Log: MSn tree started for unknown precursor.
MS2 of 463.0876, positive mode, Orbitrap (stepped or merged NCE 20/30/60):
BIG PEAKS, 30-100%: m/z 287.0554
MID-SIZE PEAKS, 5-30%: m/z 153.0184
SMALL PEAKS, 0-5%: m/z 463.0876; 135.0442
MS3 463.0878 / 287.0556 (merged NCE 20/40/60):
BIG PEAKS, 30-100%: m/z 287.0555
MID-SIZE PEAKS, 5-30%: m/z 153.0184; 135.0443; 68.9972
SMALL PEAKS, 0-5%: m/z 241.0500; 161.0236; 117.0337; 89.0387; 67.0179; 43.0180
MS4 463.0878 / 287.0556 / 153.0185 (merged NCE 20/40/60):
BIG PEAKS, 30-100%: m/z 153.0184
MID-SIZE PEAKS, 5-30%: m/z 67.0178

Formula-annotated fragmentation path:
C21H19O12+, minus C6H8O6 gives C15H11O6+
The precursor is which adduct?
[M+H]+
Predicted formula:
C21H18O12
Any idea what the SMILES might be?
O=C(O)C1OC(Oc2cc(O)c3c(=O)cc(-c4ccc(O)c(O)c4)oc3c2)C(O)C(O)C1O
Name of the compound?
Luteolin-7-glucuronide
What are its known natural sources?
Cynara cardunculus, Sonchus arvensis, Tanacetum parthenium, Origanum vulgare and others
